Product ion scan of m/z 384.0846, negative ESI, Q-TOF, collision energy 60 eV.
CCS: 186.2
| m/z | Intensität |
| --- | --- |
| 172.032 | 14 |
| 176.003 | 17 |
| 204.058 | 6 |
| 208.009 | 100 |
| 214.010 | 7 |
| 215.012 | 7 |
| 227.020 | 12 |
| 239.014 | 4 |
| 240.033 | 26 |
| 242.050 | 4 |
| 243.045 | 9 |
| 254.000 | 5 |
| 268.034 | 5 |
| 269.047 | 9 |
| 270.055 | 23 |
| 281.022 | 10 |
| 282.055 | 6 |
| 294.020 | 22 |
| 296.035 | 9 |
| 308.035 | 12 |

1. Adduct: [M-H]-
2. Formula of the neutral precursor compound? C16H15ClF3N5O
3. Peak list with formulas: 281.022 C14H6ClN4O-, 270.055 C13H9ClN5-, 176.003 C8H3ClN3-
4. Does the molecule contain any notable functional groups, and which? amide; benzene ring; imidazole; pyrazole; trifluoromethyl; aryl chloride
5. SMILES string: CCn1nc(C)cc1C(=O)Nc1nc2c(Cl)cccc2n1CC(F)(F)F
